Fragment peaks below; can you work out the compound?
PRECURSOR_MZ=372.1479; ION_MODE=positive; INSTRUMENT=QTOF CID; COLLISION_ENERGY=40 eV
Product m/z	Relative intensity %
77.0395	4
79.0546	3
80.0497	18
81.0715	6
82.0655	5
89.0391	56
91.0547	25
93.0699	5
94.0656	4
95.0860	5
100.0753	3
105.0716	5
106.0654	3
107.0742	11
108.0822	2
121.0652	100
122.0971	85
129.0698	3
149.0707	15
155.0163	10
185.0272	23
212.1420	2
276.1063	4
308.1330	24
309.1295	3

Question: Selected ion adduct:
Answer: [M+H]+
Question: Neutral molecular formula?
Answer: C17H25NO6S
Question: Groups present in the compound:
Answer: carboxylic acid; alcohol; methoxy; sulfonamide; benzene ring; piperidine
Question: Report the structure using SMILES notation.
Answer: COCc1cccc(S(=O)(=O)N2CCC(O)(C(C)(C)C(=O)O)CC2)c1
Question: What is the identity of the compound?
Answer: 2-{4-hydroxy-1-[3-(methoxymethyl)benzenesulfonyl]piperidin-4-yl}-2-methylpropanoic acid
